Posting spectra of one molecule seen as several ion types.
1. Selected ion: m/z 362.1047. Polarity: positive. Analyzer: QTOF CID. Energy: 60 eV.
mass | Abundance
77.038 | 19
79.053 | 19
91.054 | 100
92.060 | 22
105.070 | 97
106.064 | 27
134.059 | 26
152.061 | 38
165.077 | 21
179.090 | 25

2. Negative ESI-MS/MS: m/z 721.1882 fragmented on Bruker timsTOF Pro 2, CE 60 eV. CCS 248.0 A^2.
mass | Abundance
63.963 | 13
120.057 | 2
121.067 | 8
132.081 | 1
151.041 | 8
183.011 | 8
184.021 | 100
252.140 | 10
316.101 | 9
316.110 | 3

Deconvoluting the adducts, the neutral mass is 361.0974 from 362.1047 as [M+H]+, 361.0977 from 721.1882 as [2M-H]-.
Question: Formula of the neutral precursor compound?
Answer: C18H19NO5S
Question: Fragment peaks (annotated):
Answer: from the [M+H]+ precursor, 134.059 C8H8NO+, 106.064 C7H8N+, 105.070 C8H9+, 91.054 C7H7+, 79.053 C6H7+
Question: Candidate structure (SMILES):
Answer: COc1cccc(CS(=O)(=O)N2CCC(C(=O)O)c3ccccc32)c1
